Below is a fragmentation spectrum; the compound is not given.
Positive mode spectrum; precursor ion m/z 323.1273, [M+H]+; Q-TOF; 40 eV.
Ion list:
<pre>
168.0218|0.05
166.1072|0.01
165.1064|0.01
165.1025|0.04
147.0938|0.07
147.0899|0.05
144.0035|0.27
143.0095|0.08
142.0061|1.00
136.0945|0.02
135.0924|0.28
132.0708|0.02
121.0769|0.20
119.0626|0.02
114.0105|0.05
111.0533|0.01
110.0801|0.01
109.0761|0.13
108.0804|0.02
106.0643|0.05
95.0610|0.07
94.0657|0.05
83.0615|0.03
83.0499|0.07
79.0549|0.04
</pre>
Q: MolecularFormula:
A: C15H19ClN4O2
Q: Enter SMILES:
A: Cn1cc(C2CC(NC(=O)c3cc(Cl)cn3C)CCO2)cn1
